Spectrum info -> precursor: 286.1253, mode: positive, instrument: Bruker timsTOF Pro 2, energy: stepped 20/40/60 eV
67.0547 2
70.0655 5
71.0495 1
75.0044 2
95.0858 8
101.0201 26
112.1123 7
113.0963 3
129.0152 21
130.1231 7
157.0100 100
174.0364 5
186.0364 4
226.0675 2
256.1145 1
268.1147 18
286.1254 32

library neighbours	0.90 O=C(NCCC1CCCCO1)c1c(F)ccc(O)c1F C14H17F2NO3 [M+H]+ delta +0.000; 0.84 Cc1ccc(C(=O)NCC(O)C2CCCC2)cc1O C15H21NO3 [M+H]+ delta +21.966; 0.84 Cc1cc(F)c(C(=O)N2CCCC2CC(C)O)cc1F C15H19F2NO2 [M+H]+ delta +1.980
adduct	[M+H]+
formula	C14H17F2NO3
rdbe	6
smiles	C(CCO)C1CCCN1C(=O)c1cc(F)c(O)c(F)c1
